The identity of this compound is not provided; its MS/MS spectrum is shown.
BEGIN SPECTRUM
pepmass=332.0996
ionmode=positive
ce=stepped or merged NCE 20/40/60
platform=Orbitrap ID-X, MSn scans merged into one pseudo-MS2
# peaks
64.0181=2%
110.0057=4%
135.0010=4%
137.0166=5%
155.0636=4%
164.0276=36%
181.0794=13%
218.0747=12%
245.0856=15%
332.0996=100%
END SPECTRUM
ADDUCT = [M+H]+
FRAGMENTS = 218.0747 C11H12N3S+; 181.0794 C9H13N2S+; 164.0276 C7H6N3S+; 155.0636 C7H11N2S+; 137.0166 C6H5N2S+; 135.0010 C6H3N2S+; 110.0057 C5H4NS+
FORMULA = C15H17N5S2
SMILES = CCc1nnc(C2CCN(c3ncnc4ccsc34)CC2)s1
